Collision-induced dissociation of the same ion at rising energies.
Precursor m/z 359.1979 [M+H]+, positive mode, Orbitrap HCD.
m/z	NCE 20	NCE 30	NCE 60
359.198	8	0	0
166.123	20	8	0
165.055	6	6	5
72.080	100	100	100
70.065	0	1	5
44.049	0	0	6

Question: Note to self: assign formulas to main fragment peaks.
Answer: 166.123 C10H16NO+, 72.080 C4H10N+
Question: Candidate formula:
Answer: C20H26N2O4
Question: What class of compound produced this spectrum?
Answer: Benzenoids > Benzene and substituted derivatives > Benzoic acids and derivatives
Question: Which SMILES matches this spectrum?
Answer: COc1ccc(C(=O)NCc2ccc(OCCN(C)C)cc2)cc1OC
Question: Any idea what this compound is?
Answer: Itopride
